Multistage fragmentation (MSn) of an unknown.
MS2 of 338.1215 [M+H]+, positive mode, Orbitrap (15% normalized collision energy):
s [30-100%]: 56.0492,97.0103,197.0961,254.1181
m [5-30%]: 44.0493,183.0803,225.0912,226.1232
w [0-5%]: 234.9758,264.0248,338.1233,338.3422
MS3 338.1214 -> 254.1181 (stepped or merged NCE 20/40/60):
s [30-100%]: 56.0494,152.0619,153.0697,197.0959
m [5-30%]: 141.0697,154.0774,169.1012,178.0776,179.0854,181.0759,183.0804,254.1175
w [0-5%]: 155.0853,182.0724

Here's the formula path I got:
C20H20NO2S+ -(C4H4S)-> C16H16NO2+
Based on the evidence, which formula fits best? C20H19NO2S
Write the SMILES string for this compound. c1cc(-c2ccccc2)ccc1OC(C)C(=O)NCc1cccs1
